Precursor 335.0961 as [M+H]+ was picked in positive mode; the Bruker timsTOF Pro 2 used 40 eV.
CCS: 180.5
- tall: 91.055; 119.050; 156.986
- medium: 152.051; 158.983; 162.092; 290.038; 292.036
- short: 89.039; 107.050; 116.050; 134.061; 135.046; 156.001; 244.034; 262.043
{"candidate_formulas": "C10H15F5N4OS (+0.4 ppm), C17H16ClFN2O2 (+1.2 ppm), C16H21Cl2FO2 (-4.3 ppm), C11H11FN10S (+4.6 ppm), C19H15N2O2P (+5.1 ppm); 85 CHNOPSFCl formulas within 10 ppm", "formula": "C17H16ClFN2O2", "smiles": "CCNC(=O)c1cccc(CNC(=O)c2cc(Cl)ccc2F)c1"}
